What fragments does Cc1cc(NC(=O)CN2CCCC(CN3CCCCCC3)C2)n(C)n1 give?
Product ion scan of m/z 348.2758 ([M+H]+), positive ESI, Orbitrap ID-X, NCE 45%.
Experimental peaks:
58.0649 137 C3H8N+
98.0961 25 C6H12N+
110.0961 91 C7H12N+
112.1117 999 C7H14N+
124.0866 193 C6H10N3+
195.1238 42 C9H15N4O+
249.1709 184 C13H21N4O+
